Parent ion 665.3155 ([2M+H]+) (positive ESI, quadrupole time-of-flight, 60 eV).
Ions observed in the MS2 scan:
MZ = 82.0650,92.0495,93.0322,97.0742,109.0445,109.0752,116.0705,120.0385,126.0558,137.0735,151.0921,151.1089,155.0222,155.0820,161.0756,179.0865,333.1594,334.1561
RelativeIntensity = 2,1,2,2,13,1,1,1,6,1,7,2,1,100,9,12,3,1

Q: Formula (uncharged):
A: C18H21FN2O3
Q: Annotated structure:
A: CC(CC(=O)N1CC(c2cc(CO)on2)C1)Cc1cccc(F)c1
